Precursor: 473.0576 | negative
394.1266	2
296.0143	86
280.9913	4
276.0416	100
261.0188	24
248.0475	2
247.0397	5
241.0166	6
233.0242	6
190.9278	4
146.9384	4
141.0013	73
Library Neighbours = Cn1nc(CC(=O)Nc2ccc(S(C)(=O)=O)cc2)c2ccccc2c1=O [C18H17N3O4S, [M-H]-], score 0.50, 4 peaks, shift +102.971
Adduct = [M-H]-
Formula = C22H19ClN2O6S
Fragments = 296.0143 C13H11ClNO3S-; 141.0013 C6H5O2S-
Smiles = COc1ccc(Cl)cc1N(CC(=O)Nc1ccc2c(c1)OCO2)S(=O)(=O)c1ccccc1
Instrument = Orbitrap ID-X
Collision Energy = NCE 30%
